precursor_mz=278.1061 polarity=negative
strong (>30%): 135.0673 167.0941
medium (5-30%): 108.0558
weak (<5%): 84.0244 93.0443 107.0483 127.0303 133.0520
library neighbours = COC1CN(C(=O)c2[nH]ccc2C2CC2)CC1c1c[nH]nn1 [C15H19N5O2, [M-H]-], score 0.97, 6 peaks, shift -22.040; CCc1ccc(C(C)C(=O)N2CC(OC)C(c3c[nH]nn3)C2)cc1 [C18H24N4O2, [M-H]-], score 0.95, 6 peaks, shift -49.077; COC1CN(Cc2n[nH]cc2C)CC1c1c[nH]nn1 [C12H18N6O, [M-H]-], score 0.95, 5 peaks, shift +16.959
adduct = [M-H]-
formula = C12H14FN5O2
precursor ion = C12H13FN5O2-
groups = amide, methoxy, pyrrolidine, aryl fluoride
smiles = COC1CN(C(=O)c2cc(F)c[nH]2)CC1c1c[nH]nn1
name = 4-[(3S,4S)-1-(4-fluoro-1H-pyrrole-2-carbonyl)-4-methoxypyrrolidin-3-yl]-1H-1,2,3-triazole
instrument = Bruker timsTOF Pro 2
collision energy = 40 eV
ccs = 159.8
